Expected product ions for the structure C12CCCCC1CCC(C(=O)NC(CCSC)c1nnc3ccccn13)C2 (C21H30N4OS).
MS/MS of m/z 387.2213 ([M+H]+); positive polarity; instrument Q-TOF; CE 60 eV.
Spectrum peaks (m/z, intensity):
strong (>30%): 120.0559 [C6H6N3+]
medium (5-30%): 81.0697 [C6H9+] 93.0448 95.0858 [C7H11+] 146.0715 [C8H8N3+]
weak (<5%): 67.0543 [C5H7+] 78.0339 [C5H4N+] 79.0543 [C6H7+] 137.1328 [C10H17+]
CCS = 202.7
